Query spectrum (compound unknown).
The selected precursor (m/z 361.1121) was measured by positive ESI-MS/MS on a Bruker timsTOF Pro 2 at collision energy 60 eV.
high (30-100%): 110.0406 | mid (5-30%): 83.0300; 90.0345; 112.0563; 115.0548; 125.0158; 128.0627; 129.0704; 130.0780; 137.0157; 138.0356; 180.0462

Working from [M+H]+: M = 361.1121 - 1.0073 = 360.1048 Da.
110 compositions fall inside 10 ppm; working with C19H18ClFN2O2 (+2.1 ppm; RDBE 11).
Fragment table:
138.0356 C7H5FNO+, loss of C12H14ClNO
130.0780 C10H10+, loss of C9H9ClFN2O2
129.0704 C10H9+, loss of C9H10ClFN2O2
115.0548 C9H7+, loss of C10H12ClFN2O2
110.0406 C6H5FN+, loss of C13H14ClNO2
Observed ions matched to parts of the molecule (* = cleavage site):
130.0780 *CC1(c2cccc(*)c2)CC1
129.0704 *CC1(c2cccc(*)c2)CC1
115.0548 *c1cccc(C2(*)CC2)c1
110.0406 *Nc1cc(*)ccc1F
The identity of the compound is CC(=O)Nc1cc(C(=O)NCC2(c3cccc(Cl)c3)CC2)ccc1F, formula C19H18ClFN2O2.
